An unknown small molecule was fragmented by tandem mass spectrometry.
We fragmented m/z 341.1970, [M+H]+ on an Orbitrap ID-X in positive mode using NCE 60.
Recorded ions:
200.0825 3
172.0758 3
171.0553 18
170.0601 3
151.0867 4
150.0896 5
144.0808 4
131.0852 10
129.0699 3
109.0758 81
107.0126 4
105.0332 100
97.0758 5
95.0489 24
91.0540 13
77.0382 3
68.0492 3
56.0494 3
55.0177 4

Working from [M+H]+: M = 341.1970 - 1.0073 = 340.1897 Da.
Only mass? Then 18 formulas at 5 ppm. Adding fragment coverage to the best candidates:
C9H22F2N10O2 +0.6 ppm, 57%
C19H24N4O2 -0.6 ppm, 100%
C12H21FN10O +3.9 ppm, 90%
C16H25FN4O3 -4.0 ppm, 92%
C19H24N4O2 accounts for the largest share of fragment intensity and is selected (-0.6 ppm, RDBE 10).
MS2 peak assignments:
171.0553 C10H7N2O+, loss of C9H18N2O
144.0808 C10H10N+, loss of C9H15N3O2
109.0758 C6H9N2+, loss of C13H16N2O2
105.0332 C7H5O+, loss of C12H20N4O; benzoyl
97.0758 C5H9N2+, loss of C14H16N2O2
95.0489 C6H7O+, loss of C13H18N4O
55.0177 C3H3O+, loss of C16H22N4O
Cleaved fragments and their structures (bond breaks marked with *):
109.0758 *Cc1cnn(C)c1C
105.0332 *C(=O)c1ccccc1
97.0758 *c1cnn(C)c1C
55.0177 *CCC(*)=O
With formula C19H24N4O2, the structure that explains the spectrum is Cc1c(CCC(=O)N2CCN(C(=O)c3ccccc3)CC2)cnn1C.
